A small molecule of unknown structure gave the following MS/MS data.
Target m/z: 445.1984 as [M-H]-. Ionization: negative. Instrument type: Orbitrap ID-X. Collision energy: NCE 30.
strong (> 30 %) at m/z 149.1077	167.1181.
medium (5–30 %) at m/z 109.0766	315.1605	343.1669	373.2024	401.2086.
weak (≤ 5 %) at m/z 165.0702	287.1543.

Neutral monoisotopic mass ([M-H]-): 445.1984 + 1.0073 = 446.2057 Da
5 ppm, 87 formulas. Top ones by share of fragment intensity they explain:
C18H27N10O2P +0.2 ppm, 89%
C20H30F3N4O2P -0.4 ppm, 89%
C16H27F5N6O3 -1.8 ppm, 93%
C24H26N6O3 -2.2 ppm, 100%
The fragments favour C24H26N6O3 (-2.2 ppm; RDBE 15).
So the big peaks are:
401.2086 C23H25N6O-, loss of carbon dioxide (CO2)
343.1669 C20H19N6-, loss of C4H6O3
167.1181 C9H15N2O-, loss of C15H10N4O2
149.1077 C9H13N2-, loss of C15H12N4O3
109.0766 C6H9N2-, loss of C18H16N4O3
Suggested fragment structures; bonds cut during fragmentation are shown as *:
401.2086 *c1c(C(C)(C)O)nc(CCC)n1Cc1ccc(-c2ccccc2-c2nn[nH]n2)cc1
343.1669 *c1nc(CCC)n(Cc2ccc(-c3ccccc3-c3nn[nH]n3)cc2)c1*
167.1181 *c1c(C(C)(C)O)nc(CCC)n1*
Spectrum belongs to Olmesartan (C24H26N6O3); structure given as C(C)Cc1nc(C(C)(C)O)c(C(=O)O)n1Cc1ccc(-c2ccccc2-c2nn[nH]n2)cc1.
Is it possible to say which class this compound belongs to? Benzene and substituted derivatives / Biphenyls and derivatives
